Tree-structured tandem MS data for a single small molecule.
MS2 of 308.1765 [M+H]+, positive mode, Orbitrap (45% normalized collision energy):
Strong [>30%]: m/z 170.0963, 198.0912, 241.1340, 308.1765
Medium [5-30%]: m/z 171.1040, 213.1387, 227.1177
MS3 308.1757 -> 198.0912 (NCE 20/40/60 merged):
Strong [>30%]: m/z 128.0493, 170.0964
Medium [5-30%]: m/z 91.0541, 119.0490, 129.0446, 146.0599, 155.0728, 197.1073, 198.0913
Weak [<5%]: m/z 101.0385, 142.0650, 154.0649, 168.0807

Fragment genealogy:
C19H22N3O+ -(C6H10N2)-> C13H12NO+
Formula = C19H21N3O
Smiles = CC(C)c1cc(C(=O)NCCn2cccc2)c2ccccc2n1
